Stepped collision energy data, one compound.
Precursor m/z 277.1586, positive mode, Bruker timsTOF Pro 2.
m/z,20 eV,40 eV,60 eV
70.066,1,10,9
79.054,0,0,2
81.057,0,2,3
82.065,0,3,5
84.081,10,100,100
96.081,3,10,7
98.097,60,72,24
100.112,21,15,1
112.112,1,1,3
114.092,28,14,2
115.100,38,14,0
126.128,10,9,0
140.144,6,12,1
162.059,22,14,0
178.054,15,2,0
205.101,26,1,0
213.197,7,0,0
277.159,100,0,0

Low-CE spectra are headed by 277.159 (C12H25N2O3S+); high-CE spectra are headed by 84.081 (C5H10N+).
{"adduct": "[M+H]+", "formula": "C12H24N2O3S", "smiles": "CC1(C)CN(S(=O)(=O)N2CCCCCC2)CCO1"}
